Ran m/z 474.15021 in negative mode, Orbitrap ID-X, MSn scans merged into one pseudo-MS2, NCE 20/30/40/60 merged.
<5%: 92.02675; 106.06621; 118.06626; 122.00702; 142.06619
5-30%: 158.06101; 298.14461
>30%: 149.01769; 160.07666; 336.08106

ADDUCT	[M-H]-
NEUTRAL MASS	475.1566
FORMULA	C26H25N3O4S
PRECURSOR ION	C26H24N3O4S-
SMILES	COc1ccc(C2C(C(=O)Nc3nc4ccccc4s3)=C(C)NC3=C2C(=O)CCC3)c(OC)c1
NAME	N-(1,3-BENZOTHIAZOL-2-YL)-4-(2,4-DIMETHOXYPHENYL)-2-METHYL-5-OXO-1,4,5,6,7,8-HEXAHYDROQUINOLINE-3-CARBOXAMIDE
